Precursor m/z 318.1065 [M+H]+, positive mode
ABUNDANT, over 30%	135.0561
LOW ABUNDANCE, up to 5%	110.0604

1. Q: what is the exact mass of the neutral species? 317.0987
2. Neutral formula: C13H14F3N3O3
3. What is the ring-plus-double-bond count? 7
4. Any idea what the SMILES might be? Cc1cnccc1NC(=O)N1CC(C(=O)O)C(C(F)(F)F)C1
5. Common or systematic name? (3S,4S)-1-[(3-methylpyridin-4-yl)carbamoyl]-4-(trifluoromethyl)pyrrolidine-3-carboxylic acid
6. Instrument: Bruker timsTOF Pro 2
7. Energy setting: 40 eV
8. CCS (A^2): 170.1
